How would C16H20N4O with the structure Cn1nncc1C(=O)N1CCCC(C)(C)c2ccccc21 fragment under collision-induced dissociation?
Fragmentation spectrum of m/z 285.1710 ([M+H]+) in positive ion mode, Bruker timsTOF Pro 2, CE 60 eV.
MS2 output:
* m_z=91.055 relInt=15
* m_z=101.039 relInt=11 assignment=C8H5+
* m_z=115.055 relInt=69 assignment=C9H7+
* m_z=116.051 relInt=36 assignment=C8H6N+
* m_z=117.058 relInt=41 assignment=C8H7N+
* m_z=118.066 relInt=25 assignment=C8H8N+
* m_z=128.051 relInt=100 assignment=C9H6N+
* m_z=130.066 relInt=22 assignment=C9H8N+
* m_z=131.073 relInt=18 assignment=C9H9N+
* m_z=132.045 relInt=47 assignment=C8H6NO+
* m_z=132.082 relInt=44 assignment=C9H10N+
* m_z=140.050 relInt=25 assignment=C10H6N+
* m_z=142.066 relInt=76 assignment=C10H8N+
* m_z=146.061 relInt=13 assignment=C9H8NO+
* m_z=156.082 relInt=12 assignment=C11H10N+
* m_z=160.077 relInt=19 assignment=C10H10NO+
